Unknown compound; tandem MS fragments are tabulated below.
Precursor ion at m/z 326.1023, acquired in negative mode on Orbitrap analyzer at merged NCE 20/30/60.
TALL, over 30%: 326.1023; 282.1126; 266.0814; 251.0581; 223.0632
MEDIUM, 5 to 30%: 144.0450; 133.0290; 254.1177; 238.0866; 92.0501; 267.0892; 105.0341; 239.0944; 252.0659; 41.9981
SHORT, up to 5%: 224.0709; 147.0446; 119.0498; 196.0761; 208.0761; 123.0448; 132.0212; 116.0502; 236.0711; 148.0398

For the [M-H]- case the neutral comes to 326.1023 + 1.0073 = 327.1096 Da.
29 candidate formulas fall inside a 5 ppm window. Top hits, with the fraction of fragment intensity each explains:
C12H18N5O4P -0.2 ppm, 76%
C16H19F2NO2S -2.7 ppm, 86%
C18H17NO5 -3.4 ppm, 100%
C9H19FN5O5P -3.7 ppm, 78%
best_formula=C18H17NO5 ppm_error=-3.4 rdbe=11
Subformula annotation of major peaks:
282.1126 C17H16NO3-, loss of carbon dioxide (CO2)
267.0892 C16H13NO3-, loss of C2H3O2
266.0814 C16H12NO3-, loss of C2H4O2
254.1177 C16H16NO2-, loss of C2O3
251.0581 C15H9NO3-, loss of C3H7O2
238.0866 C15H12NO2-, loss of C3H4O3
144.0450 C9H6NO-, loss of C9H10O4
133.0290 C8H5O2-, loss of C10H11NO3
92.0501 C6H6N-, loss of C12H10O5
Fragment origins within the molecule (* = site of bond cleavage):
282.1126 *c1ccccc1NC(=O)C=Cc1ccc(OC)c(OC)c1
144.0450 *C=CC(=O)Nc1ccccc1*
92.0501 *Nc1ccccc1*
Name: tranilast; Formula: C18H17NO5; SMILES: COc1ccc(C=CC(=O)Nc2ccccc2C(=O)O)cc1OC
